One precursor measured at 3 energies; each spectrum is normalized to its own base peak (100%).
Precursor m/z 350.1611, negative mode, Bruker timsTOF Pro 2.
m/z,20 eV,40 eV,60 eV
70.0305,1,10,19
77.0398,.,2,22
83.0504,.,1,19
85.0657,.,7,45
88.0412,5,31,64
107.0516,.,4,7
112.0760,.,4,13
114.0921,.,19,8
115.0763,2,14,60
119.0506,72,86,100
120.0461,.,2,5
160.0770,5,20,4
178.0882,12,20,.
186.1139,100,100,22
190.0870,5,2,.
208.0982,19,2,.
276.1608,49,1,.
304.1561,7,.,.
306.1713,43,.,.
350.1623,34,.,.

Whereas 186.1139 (C9H16NO3-) is the most intense fragment under gentle conditions, 119.0506 (C8H7O-) prevails under harsh ones.
1. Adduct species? [M-H]-
2. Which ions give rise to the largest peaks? 306.1713 C17H24NO4-; 276.1608 C16H22NO3-; 208.0982 C11H14NO3-; 186.1139 C9H16NO3-; 178.0882 C10H12NO2-; 160.0770 C10H10NO-; 119.0506 C8H7O-; 115.0763 C6H11O2-
3. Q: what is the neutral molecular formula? C18H25NO6
4. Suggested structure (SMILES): COc1ccc(CNC(=O)C(C)OCC2CCCCO2)cc1C(=O)O
5. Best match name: 2-methoxy-5-({2-[(oxan-2-yl)methoxy]propanamido}methyl)benzoic acid
